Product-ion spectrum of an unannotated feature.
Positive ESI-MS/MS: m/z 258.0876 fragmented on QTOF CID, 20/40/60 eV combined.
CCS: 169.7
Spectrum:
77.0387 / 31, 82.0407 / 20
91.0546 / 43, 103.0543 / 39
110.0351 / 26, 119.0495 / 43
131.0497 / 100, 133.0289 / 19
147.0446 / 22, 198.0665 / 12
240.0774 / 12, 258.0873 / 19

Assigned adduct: [M+H]+. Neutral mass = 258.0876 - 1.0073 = 257.0803 Da.
Entry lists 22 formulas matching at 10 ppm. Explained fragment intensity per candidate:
C13H11N3O3 +1.1 ppm, 100%
C10H12FN3O4 -3.3 ppm, 100%
C8H12ClN7O +4.4 ppm, 100%
C7H12N7O2P +5.1 ppm, 100%
Equal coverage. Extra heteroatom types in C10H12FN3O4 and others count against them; C13H11N3O3 stands (+1.1 ppm, RDBE 10).
Peak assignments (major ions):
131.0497 C9H7O+, loss of C4H5N3O2
119.0495 C8H7O+, loss of C5H5N3O2
103.0543 C8H7+, loss of C5H5N3O3
91.0546 C7H7+, loss of C6H5N3O3; benzyl/tropylium
77.0387 C6H5+, loss of C7H7N3O3; phenyl
Final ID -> O=C1OC(C(=O)Nc2cn[nH]c2)Cc2ccccc21 | C13H11N3O3
Isomeric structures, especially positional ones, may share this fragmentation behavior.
